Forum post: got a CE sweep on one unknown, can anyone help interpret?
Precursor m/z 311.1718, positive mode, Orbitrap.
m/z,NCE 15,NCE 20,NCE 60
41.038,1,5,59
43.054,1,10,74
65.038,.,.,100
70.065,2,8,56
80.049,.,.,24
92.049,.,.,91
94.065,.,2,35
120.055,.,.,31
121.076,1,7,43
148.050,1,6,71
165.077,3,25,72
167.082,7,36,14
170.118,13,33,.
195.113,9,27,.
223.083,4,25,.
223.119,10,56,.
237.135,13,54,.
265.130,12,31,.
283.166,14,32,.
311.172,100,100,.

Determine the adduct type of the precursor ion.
[M+H]+
Which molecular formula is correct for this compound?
C14H22N4O4
Assigned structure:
CCCOCC(=O)N1CCCC1c1n[nH]nc1C(=O)OCC
